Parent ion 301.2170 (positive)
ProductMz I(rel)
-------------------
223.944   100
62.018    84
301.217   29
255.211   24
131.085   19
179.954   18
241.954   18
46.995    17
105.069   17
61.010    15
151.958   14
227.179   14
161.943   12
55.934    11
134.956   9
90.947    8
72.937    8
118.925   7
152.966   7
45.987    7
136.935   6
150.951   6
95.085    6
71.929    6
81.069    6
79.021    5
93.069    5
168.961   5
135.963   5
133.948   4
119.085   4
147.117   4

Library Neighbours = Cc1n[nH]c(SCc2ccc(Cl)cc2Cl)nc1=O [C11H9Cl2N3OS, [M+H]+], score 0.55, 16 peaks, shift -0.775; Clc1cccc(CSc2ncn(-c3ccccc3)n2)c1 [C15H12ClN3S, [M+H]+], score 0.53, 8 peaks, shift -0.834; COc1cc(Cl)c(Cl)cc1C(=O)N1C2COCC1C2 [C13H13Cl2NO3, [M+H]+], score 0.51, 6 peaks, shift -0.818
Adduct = [M+H-H2O]+
Candidate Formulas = C13H30N6OS (+0.3 ppm), C17H31FO4 (-1.1 ppm), C20H30O3 (+2.5 ppm), C8H25F3N10 (-4.0 ppm); 5 CHNOPSFCl formulas within 5 ppm
Formula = C20H30O3
Class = Prenol lipids
Np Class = Terpenoids; Diterpenoids
Smiles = CC1(O)CC23CCC4C5(C)CCCC4(COC5=O)C2CCC1C3
Name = Tripterifordin
Reported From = Tripterygium wilfordii
Instrument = Orbitrap ID-X
Collision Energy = NCE 20/30/60 merged
